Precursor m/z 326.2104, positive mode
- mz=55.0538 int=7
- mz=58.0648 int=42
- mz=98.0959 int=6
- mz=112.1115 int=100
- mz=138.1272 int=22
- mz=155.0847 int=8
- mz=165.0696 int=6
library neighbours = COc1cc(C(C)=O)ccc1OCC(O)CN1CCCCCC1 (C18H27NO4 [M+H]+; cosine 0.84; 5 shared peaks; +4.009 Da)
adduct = [M+H]+
neutral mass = 325.2042
formula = C21H27NO2
fragments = 155.0847 C12H11+, 138.1272 C9H16N+, 112.1115 C7H14N+, 58.0648 C3H8N+, 55.0538 C4H7+
groups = alcohol; tertiary amine; benzene ring
smiles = OC(COc1ccccc1-c1ccccc1)CN1CCCCCC1
instrument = Orbitrap ID-X
collision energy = NCE 60%
